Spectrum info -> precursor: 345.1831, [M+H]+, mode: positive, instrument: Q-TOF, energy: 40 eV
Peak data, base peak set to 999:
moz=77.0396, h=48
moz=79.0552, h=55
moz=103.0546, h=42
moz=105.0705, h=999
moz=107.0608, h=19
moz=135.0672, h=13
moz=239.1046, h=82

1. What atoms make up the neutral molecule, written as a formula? C20H20N6
2. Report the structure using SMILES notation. c1(CN(Cc2cccc(C)c2)c2ncnc3c2ncn3C)ccccn1
